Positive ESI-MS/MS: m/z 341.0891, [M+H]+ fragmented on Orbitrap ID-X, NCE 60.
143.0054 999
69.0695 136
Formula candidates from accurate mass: C9H17F5N4S2 (+1.0 ppm), C12H19F2N2O3PS (-1.1 ppm), C16H18ClFN2OS (+1.7 ppm); 47 CHNOPSFCl formulas within 5 ppm
Chemical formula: C16H18ClFN2OS
Q: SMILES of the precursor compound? O=C(C1CCCC1)N1CCN=C1SCc1c(F)cccc1Cl
